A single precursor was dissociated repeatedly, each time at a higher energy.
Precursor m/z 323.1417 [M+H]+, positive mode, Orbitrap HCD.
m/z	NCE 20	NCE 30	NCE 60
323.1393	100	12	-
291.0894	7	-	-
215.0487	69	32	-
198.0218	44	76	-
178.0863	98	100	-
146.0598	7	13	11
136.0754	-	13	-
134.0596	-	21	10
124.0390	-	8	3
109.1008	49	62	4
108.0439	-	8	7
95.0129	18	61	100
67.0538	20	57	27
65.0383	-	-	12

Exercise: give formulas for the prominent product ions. 215.0487 C8H11N2O3S+; 198.0218 C8H8NO3S+; 136.0754 C8H10NO+; 134.0596 C8H8NO+; 109.1008 C8H13+; 67.0538 C5H7+; 65.0383 C5H5+
Formula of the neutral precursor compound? C16H22N2O3S
Translate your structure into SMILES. CC(=O)Nc1ccc(S(=O)(=O)NCC2CC3CCC2C3)cc1
What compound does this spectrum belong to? N-(4-{[(bicyclo[2.2.1]hept-2-ylmethyl)amino]sulfonyl}phenyl)acetamide
